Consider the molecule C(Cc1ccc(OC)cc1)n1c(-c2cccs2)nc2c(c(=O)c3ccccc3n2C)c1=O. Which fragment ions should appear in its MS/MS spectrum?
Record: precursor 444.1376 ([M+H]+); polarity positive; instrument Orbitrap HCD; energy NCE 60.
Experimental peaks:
|| m/z (Th) || INTENSITY || Annotation ||
|| 79.054 || 15 || C6H7+ ||
|| 91.054 || 3 || C7H7+ ||
|| 95.049 || 3 || C6H7O+ ||
|| 103.054 || 12 || C8H7+ ||
|| 105.069 || 61 || C8H9+ ||
|| 120.056 || 10 ||  ||
|| 135.080 || 100 || C9H11O+ ||
